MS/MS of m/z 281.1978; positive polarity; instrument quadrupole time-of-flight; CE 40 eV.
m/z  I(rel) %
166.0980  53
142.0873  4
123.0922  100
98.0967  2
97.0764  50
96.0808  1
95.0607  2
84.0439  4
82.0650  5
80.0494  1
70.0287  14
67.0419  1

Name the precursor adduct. [M+H]+
Formula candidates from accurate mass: C14H24N4O2 (+2.1 ppm), C12H29N2O3P (-3.8 ppm), C13H29ClN2O2 (-4.4 ppm), C9H25ClN8 (+5.2 ppm); 7 CHNOPSFCl formulas within 10 ppm
Identify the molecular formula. C14H24N4O2
MS2 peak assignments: 166.0980 C8H12N3O+, 123.0922 C7H11N2+, 97.0764 C5H9N2+
What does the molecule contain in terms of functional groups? urea; morpholine; pyrazole
Structure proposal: Cc1c(C(C)NC(=O)N2CC(C)OC(C)C2)cnn1C
